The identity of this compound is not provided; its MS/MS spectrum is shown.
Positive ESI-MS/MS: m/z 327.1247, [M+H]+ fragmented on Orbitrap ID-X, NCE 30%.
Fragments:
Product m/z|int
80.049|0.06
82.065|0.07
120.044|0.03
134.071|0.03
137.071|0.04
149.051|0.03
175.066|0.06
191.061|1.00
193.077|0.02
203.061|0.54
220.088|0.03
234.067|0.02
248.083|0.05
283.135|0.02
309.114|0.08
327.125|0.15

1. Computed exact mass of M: 326.1179
2. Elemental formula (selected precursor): C17H16FN4O2+
3. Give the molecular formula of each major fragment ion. 309.114 C17H14FN4O+; 203.061 C11H8FN2O+; 191.061 C10H8FN2O+; 175.066 C10H8FN2+; 82.065 C5H8N+
4. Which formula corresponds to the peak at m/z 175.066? C10H8FN2+
5. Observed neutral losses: H2O (water) to 309.114
6. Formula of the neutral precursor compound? C17H15FN4O2
7. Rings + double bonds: 12
8. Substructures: amide; pyridine; pyrimidine; aryl fluoride
9. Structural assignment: O=C(Cn1cccc1)N1CCc2nc3ccc(F)cn3c(=O)c2C1
